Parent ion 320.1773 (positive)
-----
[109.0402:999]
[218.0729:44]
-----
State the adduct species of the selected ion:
[M+H]+
Give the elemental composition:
C17H22FN3O2
Q: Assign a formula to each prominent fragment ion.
218.0729 C11H9FN3O+; 109.0402 C5H5N2O+
Total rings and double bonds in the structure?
8
Proposed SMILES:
CC(C)(C)n1nc(C(=O)Nc2cc(F)ccc2OCC)cc1C
Which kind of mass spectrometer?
Bruker timsTOF Pro 2
Collision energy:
40 eV
CCS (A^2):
262.9
